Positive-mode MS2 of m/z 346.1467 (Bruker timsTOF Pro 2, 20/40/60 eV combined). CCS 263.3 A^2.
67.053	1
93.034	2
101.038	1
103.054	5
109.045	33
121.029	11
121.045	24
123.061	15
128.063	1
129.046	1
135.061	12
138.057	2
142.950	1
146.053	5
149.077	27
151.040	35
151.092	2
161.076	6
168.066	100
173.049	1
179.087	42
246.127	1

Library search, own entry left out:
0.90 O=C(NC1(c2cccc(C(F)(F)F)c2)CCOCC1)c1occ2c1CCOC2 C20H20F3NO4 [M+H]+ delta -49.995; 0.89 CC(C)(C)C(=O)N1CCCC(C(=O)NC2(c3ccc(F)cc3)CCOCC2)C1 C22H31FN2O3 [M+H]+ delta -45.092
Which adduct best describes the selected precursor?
[M+H]+
Predicted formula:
C19H20FNO4
Hallmark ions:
109.045 = fluorobenzyl
Enter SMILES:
O=C(NC1(c2ccc(F)cc2)CCOCC1)c1occ2c1CCOC2
